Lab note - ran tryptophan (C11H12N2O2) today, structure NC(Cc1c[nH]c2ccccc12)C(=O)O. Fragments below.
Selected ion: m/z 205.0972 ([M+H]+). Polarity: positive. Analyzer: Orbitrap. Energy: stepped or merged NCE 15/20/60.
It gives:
low: 117.0697	205.0975	170.0603. mid: 143.0730	115.0541	91.0541	144.0809	117.0573	132.0808	142.0652	159.0918	130.0652. high: 188.0708	118.0650	146.0602.
